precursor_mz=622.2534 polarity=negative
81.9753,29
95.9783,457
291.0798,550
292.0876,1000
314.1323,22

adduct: [M-H]-
formula: C32H41N5O4S2
fragments: 291.0798 C14H15N2O3S-; 95.9783 C3N2S-
smiles: COc1cc(C)c(Sc2cnc(NC(=O)c3ccc(CNC(C)C(C)(C)C)cc3)s2)cc1C(=O)N1CCN(C(C)=O)CC1
instrument: Orbitrap ID-X
collision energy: NCE 60%
